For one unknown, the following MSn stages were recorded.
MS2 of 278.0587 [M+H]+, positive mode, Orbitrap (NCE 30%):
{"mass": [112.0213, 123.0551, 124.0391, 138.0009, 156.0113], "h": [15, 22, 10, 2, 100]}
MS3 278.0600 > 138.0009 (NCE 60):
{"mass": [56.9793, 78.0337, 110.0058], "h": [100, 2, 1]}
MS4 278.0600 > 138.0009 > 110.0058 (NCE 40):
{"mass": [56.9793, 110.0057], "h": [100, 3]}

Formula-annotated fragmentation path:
C12H12N3O3S+ -(C6H8N2O2)-> C6H4NOS+ -(CO)-> C5H4NS+
1. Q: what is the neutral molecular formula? C12H11N3O3S
2. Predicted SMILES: O=C(O)c1csc(CCNC(=O)c2ccccn2)n1
